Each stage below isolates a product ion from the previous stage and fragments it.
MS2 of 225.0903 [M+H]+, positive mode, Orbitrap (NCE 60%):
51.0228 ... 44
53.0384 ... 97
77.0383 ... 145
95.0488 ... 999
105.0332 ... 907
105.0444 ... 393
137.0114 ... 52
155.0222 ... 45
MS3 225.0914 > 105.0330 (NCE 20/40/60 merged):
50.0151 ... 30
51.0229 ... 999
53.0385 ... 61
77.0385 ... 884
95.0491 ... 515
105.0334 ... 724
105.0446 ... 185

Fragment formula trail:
C15H13O2+ -(C8H8O)-> C7H5O+
1. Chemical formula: C15H12O2
2. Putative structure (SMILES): c1(C=CC(=O)c2ccccc2)ccccc1O
3. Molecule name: 2-Hydroxychalcone
